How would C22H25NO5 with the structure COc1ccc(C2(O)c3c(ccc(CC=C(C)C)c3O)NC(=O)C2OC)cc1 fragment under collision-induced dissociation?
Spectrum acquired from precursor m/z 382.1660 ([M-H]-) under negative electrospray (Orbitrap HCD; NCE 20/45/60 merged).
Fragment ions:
Low (<5%): 202.087, 239.057, 242.082, 243.089, 252.065, 254.081, 255.088, 293.104, 317.104, 332.127
Mid (5-30%): 93.034, 151.039, 294.112, 308.127
High (>30%): 310.143, 382.165
